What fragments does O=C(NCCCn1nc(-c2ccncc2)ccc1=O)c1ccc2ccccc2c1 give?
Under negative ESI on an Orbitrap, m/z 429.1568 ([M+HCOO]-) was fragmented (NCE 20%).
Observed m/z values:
```
44.998 = 1000
172.052 = 91
383.153 = 91
```
